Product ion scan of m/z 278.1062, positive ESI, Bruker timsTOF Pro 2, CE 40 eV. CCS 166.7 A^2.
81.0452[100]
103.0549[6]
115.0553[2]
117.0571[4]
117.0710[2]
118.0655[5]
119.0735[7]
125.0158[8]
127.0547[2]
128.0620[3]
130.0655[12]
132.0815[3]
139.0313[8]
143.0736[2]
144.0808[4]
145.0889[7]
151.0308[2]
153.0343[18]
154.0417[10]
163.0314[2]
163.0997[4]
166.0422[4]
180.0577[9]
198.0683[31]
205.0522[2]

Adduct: [M+H]+
Formula: C14H16ClN3O
Fragments: 198.0683 C10H13ClNO+, 180.0577 C10H11ClN+, 154.0417 C8H9ClN+, 130.0655 C9H8N+, 81.0452 C4H5N2+
Diagnostic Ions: 125.0158 = chlorobenzyl
Groups: tertiary amine; benzene ring; morpholine; imidazole; aryl chloride
Smiles: Clc1ccc(C2CN(Cc3c[nH]cn3)CCO2)cc1
